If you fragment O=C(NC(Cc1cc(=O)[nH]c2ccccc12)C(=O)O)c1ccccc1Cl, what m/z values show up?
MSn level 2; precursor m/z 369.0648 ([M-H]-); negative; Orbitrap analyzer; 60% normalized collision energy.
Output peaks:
41.998[75] <CNO->
120.045[9] <C7H6NO->
142.065[100] <C10H8N->
143.061[5]
144.045[15] <C9H6NO->
158.060[86] <C10H8NO->
168.045[32] <C11H6NO->
169.052[27]
170.060[94] <C11H8NO->
183.055[65] <C11H7N2O->
186.055[6]
211.050[6]
244.076[5]
262.086[7]
271.087[6] <C18H11N2O->
289.097[15] <C18H13N2O2->
